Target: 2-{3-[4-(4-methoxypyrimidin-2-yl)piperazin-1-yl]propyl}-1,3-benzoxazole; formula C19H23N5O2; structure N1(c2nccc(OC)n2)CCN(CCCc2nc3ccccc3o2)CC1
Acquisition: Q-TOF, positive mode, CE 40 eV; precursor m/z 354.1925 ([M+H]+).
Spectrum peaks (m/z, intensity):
95.062 : 5
109.040 : 4
124.088 : 2
132.045 : 4
152.083 : 94
160.076 : 100
178.098 : 18
180.114 : 4
203.118 : 7
